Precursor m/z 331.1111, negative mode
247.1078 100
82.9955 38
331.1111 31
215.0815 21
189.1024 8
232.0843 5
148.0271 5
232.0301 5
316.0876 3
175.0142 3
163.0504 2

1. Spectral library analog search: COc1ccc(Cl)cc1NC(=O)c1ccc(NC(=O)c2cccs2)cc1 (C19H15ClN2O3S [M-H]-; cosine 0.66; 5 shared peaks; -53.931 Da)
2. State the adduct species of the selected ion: [M-H]-
3. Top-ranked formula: C17H20N2O3S
4. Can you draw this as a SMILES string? CCCCC(=O)Nc1ccc(NC(=O)c2cccs2)cc1OC
5. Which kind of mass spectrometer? Orbitrap ID-X
6. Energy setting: NCE 30%
